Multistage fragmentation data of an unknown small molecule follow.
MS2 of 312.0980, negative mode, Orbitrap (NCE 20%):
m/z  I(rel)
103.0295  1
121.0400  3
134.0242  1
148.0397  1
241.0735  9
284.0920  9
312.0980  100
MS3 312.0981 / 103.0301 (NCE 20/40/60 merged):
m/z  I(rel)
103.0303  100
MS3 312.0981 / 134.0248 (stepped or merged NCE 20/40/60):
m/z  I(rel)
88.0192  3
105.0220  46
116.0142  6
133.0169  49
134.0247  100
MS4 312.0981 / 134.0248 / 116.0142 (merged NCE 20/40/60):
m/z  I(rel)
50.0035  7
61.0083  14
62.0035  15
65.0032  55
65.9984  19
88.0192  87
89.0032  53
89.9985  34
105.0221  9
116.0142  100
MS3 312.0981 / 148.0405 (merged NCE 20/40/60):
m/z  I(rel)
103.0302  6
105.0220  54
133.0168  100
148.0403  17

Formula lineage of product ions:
C16H14N3O4-, minus C10H11NO4 gives C6H3N2-
C16H14N3O4-, minus C8H8N2O2 gives C8H6NO2-
ADDUCT	[M-H]-
FORMULA	C16H15N3O4
SMILES	COc1cc(C=NNC(=O)c2ccncc2)ccc1OC(C)=O
